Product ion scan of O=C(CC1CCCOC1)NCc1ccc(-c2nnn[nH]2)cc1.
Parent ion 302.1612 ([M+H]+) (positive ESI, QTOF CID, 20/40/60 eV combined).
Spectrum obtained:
77.0396:0.217 C6H5+
78.0349:0.040 C5H4N+
79.0554:0.033 C6H7+
81.0708:0.069 C6H9+
83.0500:0.034 C5H7O+
85.0296:0.038 C4H5O2+
89.0394:0.065 C7H5+
103.0549:0.104
104.0503:0.181 C7H6N+
109.0653:0.035 C7H9O+
116.0503:0.216 C8H6N+
127.0760:0.215 C7H11O2+
131.0612:1.000
144.1026:0.079 C7H14NO2+
159.0674:0.026 C8H7N4+
176.0939:0.033 C8H10N5+
259.1451:0.022
274.1560:0.643
302.1619:0.296 C15H20N5O2+
Ion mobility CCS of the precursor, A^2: 177.4
